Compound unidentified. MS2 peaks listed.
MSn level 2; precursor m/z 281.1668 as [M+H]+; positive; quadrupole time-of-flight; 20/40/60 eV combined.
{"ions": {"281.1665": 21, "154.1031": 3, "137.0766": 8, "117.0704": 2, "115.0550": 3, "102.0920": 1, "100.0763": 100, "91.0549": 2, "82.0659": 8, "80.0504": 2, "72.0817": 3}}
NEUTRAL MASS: 280.1587
PRECURSOR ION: C15H22FN2O2+
FRAGMENTS: 154.1031 C9H13FN+, 137.0766 C9H10F+, 100.0763 C5H10NO+, 82.0659 C5H8N+, 72.0817 C4H10N+
FORMULA: C15H21FN2O2
RDBE: 6
GROUPS: amide, secondary amine, benzene ring, morpholine, aryl fluoride
SMILES: Cc1cc(F)ccc1CCNC(=O)C1NCCOC1C
